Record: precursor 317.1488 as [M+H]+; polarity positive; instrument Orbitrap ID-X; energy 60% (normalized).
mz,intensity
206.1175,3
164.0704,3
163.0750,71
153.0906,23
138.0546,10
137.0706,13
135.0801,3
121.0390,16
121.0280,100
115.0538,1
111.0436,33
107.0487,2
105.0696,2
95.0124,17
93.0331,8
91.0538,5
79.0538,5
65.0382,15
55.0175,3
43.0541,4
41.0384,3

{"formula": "C17H20N2O4", "groups": "amide, benzene ring, furan", "smiles": "CCCOc1cccc(C(=O)NCCNC(=O)c2ccco2)c1"}
